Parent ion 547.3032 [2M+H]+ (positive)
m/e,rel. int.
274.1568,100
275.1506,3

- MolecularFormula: C15H19N3O2
- Give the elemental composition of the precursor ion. C30H39N6O4+
- Major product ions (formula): 274.1568 C15H20N3O2+
- MS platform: Bruker timsTOF Pro 2
- Which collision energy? 20 eV
- CCS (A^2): 232.6
